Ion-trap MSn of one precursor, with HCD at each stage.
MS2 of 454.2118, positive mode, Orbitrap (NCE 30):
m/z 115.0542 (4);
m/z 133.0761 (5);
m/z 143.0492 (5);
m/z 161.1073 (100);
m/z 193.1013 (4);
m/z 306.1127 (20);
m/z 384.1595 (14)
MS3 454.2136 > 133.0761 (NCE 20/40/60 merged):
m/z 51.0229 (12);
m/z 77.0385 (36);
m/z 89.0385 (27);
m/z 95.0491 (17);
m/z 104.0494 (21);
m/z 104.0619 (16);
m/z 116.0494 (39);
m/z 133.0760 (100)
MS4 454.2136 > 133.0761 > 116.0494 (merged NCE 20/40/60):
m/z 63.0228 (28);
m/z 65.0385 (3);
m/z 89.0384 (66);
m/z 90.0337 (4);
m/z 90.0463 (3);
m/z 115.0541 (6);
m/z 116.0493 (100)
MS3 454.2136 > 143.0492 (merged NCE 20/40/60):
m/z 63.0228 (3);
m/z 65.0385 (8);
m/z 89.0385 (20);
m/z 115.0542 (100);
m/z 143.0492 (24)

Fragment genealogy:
C28H28N3O3+ -(C20H19NO3)-> C8H9N2+ -(H3N)-> C8H6N+
C28H28N3O3+ -(C18H21N3O2)-> C10H7O+
- How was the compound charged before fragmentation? [M+H]+
- Molecular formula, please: C28H27N3O3
- Compound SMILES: CCOc1ccc(N2C(=O)C3C(c4ccccc4)N4CCCN4C3(c3ccccc3)C2=O)cc1
